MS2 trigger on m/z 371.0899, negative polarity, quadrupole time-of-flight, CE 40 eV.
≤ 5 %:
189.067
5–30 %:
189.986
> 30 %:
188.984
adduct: [M-H]-
formula: C19H20N2O2S2
fragments: 188.984 C10H5S2-
smiles: CC(CNC(=O)c1cc2sc3ccccc3c2s1)CN1CCCC1=O
